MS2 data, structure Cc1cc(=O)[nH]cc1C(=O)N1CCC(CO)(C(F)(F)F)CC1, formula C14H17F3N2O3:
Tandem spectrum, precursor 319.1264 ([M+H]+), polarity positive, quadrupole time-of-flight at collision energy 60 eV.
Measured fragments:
+++ (> 30 %): m/z 80.0502 / 108.0447 [C6H6NO+]
++ (5–30 %): m/z 82.0659 [C5H8N+] / 92.0500 [C6H6N+] / 97.0452 / 118.0468 / 136.0397 [C7H6NO2+] / 166.0843 [C7H11F3N+] / 184.0947 [C7H13F3NO+]
+ (≤ 5 %): m/z 65.0387 [C5H5+] / 90.0337 [C6H4N+] / 110.0602 [C6H8NO+] / 118.0297 / 120.0450 [C7H6NO+] / 146.0778 [C7H10F2N+] / 164.0687 [C7H9F3N+]
CCS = 173.2
